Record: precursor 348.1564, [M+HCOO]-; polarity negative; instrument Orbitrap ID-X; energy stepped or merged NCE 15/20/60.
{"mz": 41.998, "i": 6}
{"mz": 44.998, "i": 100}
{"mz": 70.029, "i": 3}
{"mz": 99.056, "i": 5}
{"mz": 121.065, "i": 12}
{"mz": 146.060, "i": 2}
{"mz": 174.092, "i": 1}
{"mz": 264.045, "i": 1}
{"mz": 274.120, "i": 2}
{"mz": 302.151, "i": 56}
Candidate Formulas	C16H21N3O3 (-0.3 ppm), C8H23ClFN7O2 (-1.3 ppm), C11H22ClN7O (+2.5 ppm), C13H22FN3O4 (-4.1 ppm); 12 CHNOPSFCl formulas within 5 ppm
Formula	C16H21N3O3
Neutral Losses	CH2O2 (formic acid from the adduct) to 302.151
Rdbe	8
Smiles	CCc1cccc2c1OCCC2NC(=O)N1CCNC(=O)C1
